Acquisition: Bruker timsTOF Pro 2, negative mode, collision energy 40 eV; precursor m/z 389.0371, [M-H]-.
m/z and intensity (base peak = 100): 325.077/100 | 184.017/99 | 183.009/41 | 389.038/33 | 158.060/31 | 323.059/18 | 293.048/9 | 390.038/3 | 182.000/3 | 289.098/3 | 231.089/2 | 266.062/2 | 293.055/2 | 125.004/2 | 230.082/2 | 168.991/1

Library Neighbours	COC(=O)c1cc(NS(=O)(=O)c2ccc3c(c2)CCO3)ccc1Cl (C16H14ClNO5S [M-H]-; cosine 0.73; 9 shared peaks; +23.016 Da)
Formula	C18H15ClN2O4S
Smiles	COC(=O)c1cc(NS(=O)(=O)c2cccc3cc(C)cnc23)ccc1Cl
